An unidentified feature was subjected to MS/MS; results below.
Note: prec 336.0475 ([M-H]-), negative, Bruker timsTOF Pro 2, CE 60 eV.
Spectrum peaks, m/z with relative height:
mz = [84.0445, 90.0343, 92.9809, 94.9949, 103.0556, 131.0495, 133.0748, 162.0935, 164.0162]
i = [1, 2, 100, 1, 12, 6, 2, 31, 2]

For [M-H]- the neutral molecule weighs 336.0475 + 1.0073 = 337.0548.
Neutral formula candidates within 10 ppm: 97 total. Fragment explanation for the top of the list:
C11H13F2N3O5S +1.1 ppm, 100%
C11H11ClF3N5O2 -1.7 ppm, 100%
C14H15N3O3S2 -2.1 ppm, 100%
C16H16ClNO3S +2.5 ppm, 100%
C15H16NO4PS +3.0 ppm, 100%
Fragments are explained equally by C16H16ClNO3S and C14H15N3O3S2; identified formula C16H16ClNO3S (+2.5 ppm, RDBE 9).
Taking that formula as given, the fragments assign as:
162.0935 C10H12NO-, loss of C6H3ClO2S
131.0495 C9H7O-, loss of C7H8ClNO2S
103.0556 C8H7-, loss of C8H8ClNO3S
92.9809 C5HS-, loss of C11H14ClNO3
So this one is 4-(2-{[(5-chlorothiophen-2-yl)methyl](methyl)carbamoyl}ethyl)benzoic acid, C16H16ClNO3S, with SMILES CN(Cc1ccc(Cl)s1)C(=O)CCc1ccc(C(=O)O)cc1.
